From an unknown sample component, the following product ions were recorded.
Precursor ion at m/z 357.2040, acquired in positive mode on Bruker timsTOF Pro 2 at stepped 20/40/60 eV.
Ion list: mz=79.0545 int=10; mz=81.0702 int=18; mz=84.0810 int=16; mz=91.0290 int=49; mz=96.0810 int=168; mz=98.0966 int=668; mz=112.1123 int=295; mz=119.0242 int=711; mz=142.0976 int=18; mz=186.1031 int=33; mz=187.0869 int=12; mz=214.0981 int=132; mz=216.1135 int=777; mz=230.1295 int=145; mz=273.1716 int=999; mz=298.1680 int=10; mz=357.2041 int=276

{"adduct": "[M+H]+", "formula": "C18H24N6O2", "smiles": "CCN(Cc1noc(C)n1)C1CCCN(C(=O)c2c[nH]c(C#N)c2)CC1", "name": "4-(4-{ethyl[(5-methyl-1,2,4-oxadiazol-3-yl)methyl]amino}azepane-1-carbonyl)-1H-pyrrole-2-carbonitrile"}
